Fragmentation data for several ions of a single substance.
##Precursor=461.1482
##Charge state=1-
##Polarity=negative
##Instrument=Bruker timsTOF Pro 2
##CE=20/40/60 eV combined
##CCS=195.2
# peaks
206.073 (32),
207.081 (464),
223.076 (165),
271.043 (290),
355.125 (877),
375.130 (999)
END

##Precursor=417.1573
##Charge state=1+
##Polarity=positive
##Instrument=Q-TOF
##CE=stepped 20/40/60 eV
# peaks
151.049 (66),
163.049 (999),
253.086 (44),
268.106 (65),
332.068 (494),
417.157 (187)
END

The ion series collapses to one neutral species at 416.1500 from 461.1482 as [M+HCOO]-; 416.1500 from 417.1573 as [M+H]+.
FORMULA	C18H23F3N4O2S
FRAGMENTS	from the [M+HCOO]- precursor, 375.130 C18H20FN4O2S-
NAME	2-methyl-5-(piperidine-1-sulfonyl)-N-{[1-(2,2,2-trifluoroethyl)-1H-imidazol-2-yl]methyl}aniline
SMILES	Cc1ccc(S(=O)(=O)N2CCCCC2)cc1NCc1nccn1CC(F)(F)F
